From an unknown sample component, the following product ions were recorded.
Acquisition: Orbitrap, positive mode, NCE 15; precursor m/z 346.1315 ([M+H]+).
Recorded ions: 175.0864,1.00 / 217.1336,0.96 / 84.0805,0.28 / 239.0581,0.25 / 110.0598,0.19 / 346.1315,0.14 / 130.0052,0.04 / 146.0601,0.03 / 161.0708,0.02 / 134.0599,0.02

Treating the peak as [M+H]+ leaves a neutral of 346.1315 - 1.0073 = 345.1242 Da.
Elemental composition C18H20ClN3O2 (-0.5 ppm, RDBE 10), picked from 28 formulas within 5 ppm.
Here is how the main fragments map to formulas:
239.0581 C11H12ClN2O2+, loss of C7H9N
217.1336 C13H17N2O+, loss of C5H4ClNO
175.0864 C10H11N2O+, loss of C8H10ClNO
130.0052 C5H5ClNO+, loss of C13H16N2O
110.0598 C6H8NO+, loss of C12H13ClN2O
84.0805 C5H10N+, loss of C13H11ClN2O2; tetrahydropyridinium (piperidine type)
We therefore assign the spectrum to Cc1cccc(NC(=O)N2CCC(Oc3ccc(Cl)cn3)CC2)c1, a compound of formula C18H20ClN3O2.
